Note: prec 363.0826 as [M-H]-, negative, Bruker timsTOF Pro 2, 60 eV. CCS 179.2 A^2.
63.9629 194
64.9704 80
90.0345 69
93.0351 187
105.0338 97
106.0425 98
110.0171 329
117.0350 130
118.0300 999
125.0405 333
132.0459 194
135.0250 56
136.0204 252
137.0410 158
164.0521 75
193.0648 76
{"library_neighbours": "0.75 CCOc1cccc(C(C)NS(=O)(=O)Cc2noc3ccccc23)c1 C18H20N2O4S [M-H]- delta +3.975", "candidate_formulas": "C17H17FN2O4S (+1.6 ppm), C14H24ClF3OS2 (-2.9 ppm), C11H18FN6O3PS (+4.4 ppm), C13H17FN2O9 (-5.3 ppm); 139 CHNOPSFCl formulas within 10 ppm", "formula": "C17H17FN2O4S", "precursor_ion": "C17H16FN2O4S-", "fragments": "137.0410 C8H6FO-, 132.0459 C8H6NO-, 125.0405 C7H6FO-, 118.0300 C7H4NO-, 117.0350 C8H5O-, 110.0171 C6H3FO-, 93.0351 C6H5O-, 63.9629 O2S-", "smiles": "O=S(=O)(Cc1noc2ccccc12)NC(C)c1ccc(OC)c(F)c1", "name": "1-(1,2-benzoxazol-3-yl)-N-[1-(3-fluoro-4-methoxyphenyl)ethyl]methanesulfonamide"}
